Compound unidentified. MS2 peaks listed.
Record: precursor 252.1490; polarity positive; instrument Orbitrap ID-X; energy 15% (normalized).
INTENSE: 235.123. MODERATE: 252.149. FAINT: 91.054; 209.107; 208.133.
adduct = [M+H]+
neutral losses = H3N (ammonia) to 235.123
formula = C16H17N3
smiles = Cc1cccc2nc(C(C)N)n(-c3ccccc3)c12
name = (R)-1-(7-METHYL-1-PHENYL-1H-BENZO[D]IMIDAZOL-2-YL)ETHANAMINE
